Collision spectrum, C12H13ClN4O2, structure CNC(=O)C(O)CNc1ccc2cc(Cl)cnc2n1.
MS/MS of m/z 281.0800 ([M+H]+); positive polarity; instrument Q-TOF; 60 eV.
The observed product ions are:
164.0139	999
163.0062	697	C8H4ClN2+
135.9953	175
192.0327	165	C9H7ClN3+
204.0327	110	C10H7ClN3+
193.0397	90
113.0031	65
180.0325	62	C8H7ClN3+
100.0187	62
129.0449	38	C8H5N2+
169.0638	34
CCS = 161.5
